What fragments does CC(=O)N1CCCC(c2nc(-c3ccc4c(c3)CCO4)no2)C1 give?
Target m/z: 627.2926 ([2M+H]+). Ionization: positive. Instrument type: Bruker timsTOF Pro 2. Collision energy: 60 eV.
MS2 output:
mz,intensity,formula
84.0823,4,C5H10N+
112.0764,100,C6H10NO+
126.0928,17,C7H12NO+
154.0862,21,
272.1377,11,C15H18N3O2+
CCS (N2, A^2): 235.6
